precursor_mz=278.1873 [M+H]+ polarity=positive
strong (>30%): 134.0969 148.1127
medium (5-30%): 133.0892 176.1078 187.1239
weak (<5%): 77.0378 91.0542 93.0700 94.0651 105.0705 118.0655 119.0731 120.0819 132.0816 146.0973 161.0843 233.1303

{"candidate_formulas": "C12H24FN3O3 (-0.5 ppm), C8H23N9S (+1.1 ppm), C15H23N3O2 (+3.6 ppm), C12H27N3O2S (-8.6 ppm), C10H21F2N7 (-9.5 ppm); 9 CHNOPSFCl formulas within 10 ppm", "formula": "C15H23N3O2", "fragments": "187.1239 C12H15N2+, 176.1078 C11H14NO+, 148.1127 C10H14N+, 134.0969 C9H12N+, 133.0892 C9H11N+", "smiles": "CCNC(=O)CNC(=O)CCc1cccc(N(C)C)c1", "instrument": "Bruker timsTOF Pro 2", "collision_energy": "40 eV", "ccs": "162.5"}
